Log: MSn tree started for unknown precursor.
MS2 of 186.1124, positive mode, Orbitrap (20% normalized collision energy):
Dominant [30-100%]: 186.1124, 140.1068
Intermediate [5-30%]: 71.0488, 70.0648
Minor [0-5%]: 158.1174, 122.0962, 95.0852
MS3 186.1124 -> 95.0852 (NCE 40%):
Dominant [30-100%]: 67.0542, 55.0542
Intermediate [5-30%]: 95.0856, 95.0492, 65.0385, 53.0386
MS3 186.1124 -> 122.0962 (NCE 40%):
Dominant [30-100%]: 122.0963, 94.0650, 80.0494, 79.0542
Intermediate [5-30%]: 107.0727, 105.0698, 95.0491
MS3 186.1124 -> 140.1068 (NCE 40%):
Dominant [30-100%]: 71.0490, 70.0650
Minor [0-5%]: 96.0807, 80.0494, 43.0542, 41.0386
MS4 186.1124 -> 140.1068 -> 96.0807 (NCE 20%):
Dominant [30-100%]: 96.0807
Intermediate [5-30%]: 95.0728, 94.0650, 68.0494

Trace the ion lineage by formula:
C9H16NO3+ -(C2H5NO3)-> C7H11+
C9H16NO3+ -(CH4O3)-> C8H12N+
C9H16NO3+ -(CH2O2)-> C8H14NO+ -(C2H4O)-> C6H10N+
Which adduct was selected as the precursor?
[M+H]+
Which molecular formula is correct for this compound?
C9H15NO3
Can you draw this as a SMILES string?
O=C(O)C1NCCC1C1CCCO1
